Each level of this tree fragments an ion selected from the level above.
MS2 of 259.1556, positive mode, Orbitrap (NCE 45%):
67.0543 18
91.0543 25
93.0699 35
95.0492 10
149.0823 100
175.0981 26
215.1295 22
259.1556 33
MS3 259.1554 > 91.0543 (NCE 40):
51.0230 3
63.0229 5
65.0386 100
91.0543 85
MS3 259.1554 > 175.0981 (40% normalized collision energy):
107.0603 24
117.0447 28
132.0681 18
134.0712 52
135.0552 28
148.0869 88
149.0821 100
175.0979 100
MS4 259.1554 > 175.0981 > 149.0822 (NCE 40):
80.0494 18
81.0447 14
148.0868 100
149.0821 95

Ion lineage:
C14H19N4O+ -(C7H12N4O)-> C7H7+
C14H19N4O+ -(C5H8O)-> C9H11N4+ -(C2H2)-> C7H9N4+
Which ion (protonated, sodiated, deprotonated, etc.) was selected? [M+H]+. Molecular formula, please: C14H18N4O. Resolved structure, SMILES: Cc1nnc(N2C3CCC2CC(O)C3)c(C#N)c1C.
